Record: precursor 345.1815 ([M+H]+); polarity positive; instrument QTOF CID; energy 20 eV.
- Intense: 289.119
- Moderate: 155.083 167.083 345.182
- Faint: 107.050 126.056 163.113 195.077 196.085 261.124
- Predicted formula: C19H24N2O4
- Putative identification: 2-[2-(butan-2-yl)phenoxy]-1-{3-[5-(hydroxymethyl)-1,2-oxazol-3-yl]azetidin-1-yl}ethan-1-one
- Write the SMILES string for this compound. CCC(C)c1ccccc1OCC(=O)N1CC(c2cc(CO)on2)C1
